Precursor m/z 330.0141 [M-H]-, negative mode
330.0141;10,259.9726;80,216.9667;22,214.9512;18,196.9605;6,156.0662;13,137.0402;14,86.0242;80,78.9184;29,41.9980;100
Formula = C13H15BrFNO3
Diagnostic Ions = 78.9184 = bromide; 41.9980 = cyanate
Smiles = CC(O)(C(=O)NC1CC(O)C1)c1ccc(F)c(Br)c1
Instrument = Orbitrap ID-X
Collision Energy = 30% (normalized)
